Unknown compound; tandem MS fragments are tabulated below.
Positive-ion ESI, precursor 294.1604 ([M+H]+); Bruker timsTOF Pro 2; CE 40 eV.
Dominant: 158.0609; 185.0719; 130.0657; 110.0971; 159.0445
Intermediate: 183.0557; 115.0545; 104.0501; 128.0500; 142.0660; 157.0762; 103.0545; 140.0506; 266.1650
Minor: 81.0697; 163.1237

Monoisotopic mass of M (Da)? 293.1528. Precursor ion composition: C18H20N3O+. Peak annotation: 185.0719 C11H9N2O+, 183.0557 C11H7N2O+, 159.0445 C8H5N3O+, 110.0971 C7H12N+, 104.0501 C7H6N+. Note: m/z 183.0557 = C11H7N2O+. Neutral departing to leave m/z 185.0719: C7H11N. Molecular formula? C18H19N3O. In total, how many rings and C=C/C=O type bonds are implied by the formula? 11. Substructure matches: amide, benzene ring, pyrrolidine, pyrimidine. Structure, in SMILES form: O=C(c1cncnc1-c1ccccc1)N1CCC(C2CC2)C1.
